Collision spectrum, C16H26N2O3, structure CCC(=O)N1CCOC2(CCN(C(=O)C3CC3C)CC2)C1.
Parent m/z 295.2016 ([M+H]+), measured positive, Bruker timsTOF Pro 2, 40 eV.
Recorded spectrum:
79.0546 [0.03] (C6H7+); 83.0497 [0.75] (C5H7O+); 84.0816 [0.03] (C5H10N+); 94.0655 [0.05] (C6H8N+); 96.0813 [1.00] (C6H10N+); 98.0967 [0.08] (C6H12N+); 100.0764 [0.18] (C5H10NO+); 101.0603 [0.10] (C5H9O2+); 110.0970 [0.03] (C7H12N+); 128.1076 [0.42] (C7H14NO+); 140.1075 [0.24] (C8H14NO+); 157.1339 [0.23] (C8H17N2O+); 184.1337 [0.45] (C10H18NO2+); 195.1497 [0.03] (C11H19N2O+); 213.1604 [0.32] (C11H21N2O2+); 239.1755 [0.06] (C13H23N2O2+)
Ion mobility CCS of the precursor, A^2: 167.3
